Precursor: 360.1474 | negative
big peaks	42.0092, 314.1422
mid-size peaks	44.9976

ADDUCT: [M+HCOO]-
FORMULA: C16H18FN5O
FRAGMENTS: 314.1422 C16H17FN5O-
NEUTRAL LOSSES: CH2O2 (formic acid from the adduct) to 314.1422
NAME: 1-butyl-N-{[5-(4-fluorophenyl)furan-2-yl]methyl}-1H-tetrazol-5-amine
SMILES: CCCCn1nnnc1NCc1ccc(-c2ccc(F)cc2)o1
INSTRUMENT: Orbitrap ID-X
COLLISION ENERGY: merged NCE 15/20/60
